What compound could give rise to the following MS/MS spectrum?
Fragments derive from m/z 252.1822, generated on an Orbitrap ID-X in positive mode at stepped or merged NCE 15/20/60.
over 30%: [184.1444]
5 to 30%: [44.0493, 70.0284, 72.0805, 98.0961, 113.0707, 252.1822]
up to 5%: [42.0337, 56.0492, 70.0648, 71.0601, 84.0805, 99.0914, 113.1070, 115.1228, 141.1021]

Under [M+H]+, neutral M equals 252.1822 - 1.0073 = 251.1749 Da.
How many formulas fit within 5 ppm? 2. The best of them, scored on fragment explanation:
C12H21N5O +1.2 ppm, 100%
C9H22FN5O2 -3.3 ppm, 31%
Top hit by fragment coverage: C12H21N5O [+1.2 ppm, RDBE 5]
Diagnostic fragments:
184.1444 C9H18N3O+, loss of C3H4N2
115.1228 C6H15N2+, loss of C6H7N3O
113.0707 C5H9N2O+, loss of C7H13N3
98.0961 C6H12N+, loss of C6H10N4O
72.0805 C4H10N+, loss of C8H12N4O
70.0284 C3H4NO+, loss of C9H18N4
44.0493 C2H6N+, loss of C10H16N4O
Q: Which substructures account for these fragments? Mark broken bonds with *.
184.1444 *CCNC(=O)N1CCN(CC)CC1
115.1228 *N1CCN(CC)CC1
113.0707 *C(=O)N1CCN(*)CC1
98.0961 *CCN(CC)CC*
Best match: CCN1CCN(C(=O)NCCn2ccnc2)CC1 [C12H21N5O]
